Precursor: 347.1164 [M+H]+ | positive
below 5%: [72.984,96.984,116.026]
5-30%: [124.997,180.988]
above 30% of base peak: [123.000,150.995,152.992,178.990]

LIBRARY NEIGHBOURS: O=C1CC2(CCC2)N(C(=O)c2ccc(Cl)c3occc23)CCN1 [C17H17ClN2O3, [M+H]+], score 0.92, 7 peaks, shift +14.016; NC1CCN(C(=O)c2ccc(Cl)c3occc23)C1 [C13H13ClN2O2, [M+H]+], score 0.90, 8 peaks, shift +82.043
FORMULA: C18H19ClN2O3
RDBE: 10
SMILES: O=C(c1ccc(Cl)c2occc12)N1CCCC(N2CCCC2=O)C1
INSTRUMENT: Bruker timsTOF Pro 2
COLLISION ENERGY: 60 eV
CCS: 177.6
